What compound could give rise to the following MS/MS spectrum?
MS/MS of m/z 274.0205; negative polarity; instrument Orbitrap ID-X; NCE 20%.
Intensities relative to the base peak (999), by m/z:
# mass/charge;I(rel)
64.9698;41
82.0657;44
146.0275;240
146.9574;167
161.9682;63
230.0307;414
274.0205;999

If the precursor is [M-H]-, then M = 274.0205 + 1.0073 = 275.0278 Da.
Within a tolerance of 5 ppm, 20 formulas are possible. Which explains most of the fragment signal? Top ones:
C6H9F3N3O4P -1.8 ppm, 54%
C7H9ClF3N3O3 -2.5 ppm, 54%
C10H13NO4S2 -3.0 ppm, 100%
C8H7F2N5O2S -3.9 ppm, 72%
C8H13ClF2NO3P -4.3 ppm, 71%
Flag: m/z 146.9574 has no C8H7F2N5O2S-derived formula; C10H13NO4S2 gives C4H3O2S2-.
Best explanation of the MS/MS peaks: C10H13NO4S2 (-3.0 ppm, RDBE 5).
Observed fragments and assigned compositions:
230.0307 C9H12NO2S2-, loss of carbon dioxide (CO2)
161.9682 C4H4NO2S2-, loss of C6H8O2
146.9574 C4H3O2S2-, loss of C6H9NO2
146.0275 C5H8NO2S-, loss of C5H4O2S
82.0657 C5H8N-, loss of C5H4O4S2
64.9698 HO2S-, loss of C10H11NO2S
Cleavage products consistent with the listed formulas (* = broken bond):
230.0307 *C1CCN(S(=O)(=O)c2ccsc2)CC1
161.9682 *N(*)S(=O)(=O)c1ccsc1
146.9574 *S(=O)(=O)c1ccsc1
146.0275 *C1CCN(S(*)(=O)=O)CC1
Conclusion: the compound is O=C(O)C1CCN(S(=O)(=O)c2ccsc2)CC1, formula C10H13NO4S2.
